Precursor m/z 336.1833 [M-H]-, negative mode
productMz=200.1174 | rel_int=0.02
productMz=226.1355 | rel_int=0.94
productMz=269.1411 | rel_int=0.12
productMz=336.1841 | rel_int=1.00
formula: C19H23N5O
precursor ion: C19H22N5O-
fragments: 226.1355 C14H16N3-
groups: tertiary amine; benzene ring; piperidine; imidazole
smiles: CC(c1nc(C2CC2)no1)N1CCCC(c2nc3ccccc3[nH]2)C1
name: 2-{1-[1-(3-cyclopropyl-1,2,4-oxadiazol-5-yl)ethyl]piperidin-3-yl}-1H-1,3-benzodiazole
instrument: Bruker timsTOF Pro 2
collision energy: 20 eV
ccs: 192.4
